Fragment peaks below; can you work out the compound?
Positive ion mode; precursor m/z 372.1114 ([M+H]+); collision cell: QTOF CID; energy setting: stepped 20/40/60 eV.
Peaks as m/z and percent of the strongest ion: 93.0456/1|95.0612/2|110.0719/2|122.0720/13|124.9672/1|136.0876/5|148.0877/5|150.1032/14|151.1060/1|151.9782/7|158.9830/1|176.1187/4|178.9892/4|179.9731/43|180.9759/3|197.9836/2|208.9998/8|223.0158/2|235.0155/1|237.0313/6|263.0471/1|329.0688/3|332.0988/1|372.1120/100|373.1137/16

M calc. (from [M+H]+): 372.1114 - 1.0073 = 371.1041 Da
Formula: C15H16F3N5OS, +3.7 ppm, RDBE 9 (one of 115 candidates at 10 ppm).
Interpreting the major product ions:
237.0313 C8H8F3N2OS+, loss of C7H9N3
208.9998 C6H4F3N2OS+, loss of C9H13N3
179.9731 C5HF3NOS+, loss of C10H16N4
178.9892 C5H2F3N2S+, loss of C10H15N3O
176.1187 C10H14N3+, loss of C5H3F3N2OS
151.9782 C4HF3NS+, loss of C11H16N4O
Explained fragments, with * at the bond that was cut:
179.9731 *C(=O)c1ncsc1C(F)(F)F
176.1187 *CCCN(CC*)c1ccc(C)nn1
151.9782 *c1ncsc1C(F)(F)F
The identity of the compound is Cc1ccc(N2CCCN(C(=O)c3ncsc3C(F)(F)F)CC2)nn1, formula C15H16F3N5OS.
